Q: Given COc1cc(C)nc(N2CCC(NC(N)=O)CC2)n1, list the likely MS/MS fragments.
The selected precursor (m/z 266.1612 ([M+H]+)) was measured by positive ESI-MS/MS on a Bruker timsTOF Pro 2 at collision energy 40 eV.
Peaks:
- [69.0446,28]
- [83.0238,30]
- [92.0494,20]
- [95.0607,59]
- [96.0445,58]
- [123.0555,367]
- [123.0920,36]
- [146.0713,23]
- [152.0822,999]
- [163.0739,24]
- [164.0813,21]
- [166.0980,27]
- [174.1031,30]
- [178.0979,510]
- [190.0969,31]
- [191.1046,22]
- [204.1127,49]
- [206.1292,310]
- [249.1344,105]
CCS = 159.3
